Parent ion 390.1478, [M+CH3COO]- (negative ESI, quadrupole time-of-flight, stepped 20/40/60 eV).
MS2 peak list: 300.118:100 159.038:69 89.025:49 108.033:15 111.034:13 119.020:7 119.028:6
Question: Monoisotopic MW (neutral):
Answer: 331.1332
Question: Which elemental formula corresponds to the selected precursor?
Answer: C19H21FN3O5-
Question: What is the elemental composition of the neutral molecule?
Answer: C17H18FN3O3
Question: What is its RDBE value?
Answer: 10
Question: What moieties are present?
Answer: carboxylic acid; methoxy; tertiary amine; benzene ring; pyrimidine; aryl fluoride
Question: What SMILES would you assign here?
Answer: COCc1ncc2c(n1)CCN(C(C(=O)O)c1ccccc1F)C2
